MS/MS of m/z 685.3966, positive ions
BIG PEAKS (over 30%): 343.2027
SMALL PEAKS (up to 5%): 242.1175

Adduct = [2M+H]+
Formula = C20H26N2O3
Fragments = 343.2027 C20H27N2O3+, 242.1175 C15H16NO2+
Smiles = O=C(CC1=CCCCC1)Nc1ccc(C(=O)NC2CCOCC2)cc1
Instrument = Bruker timsTOF Pro 2
Collision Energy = 20 eV
Ccs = 277.9
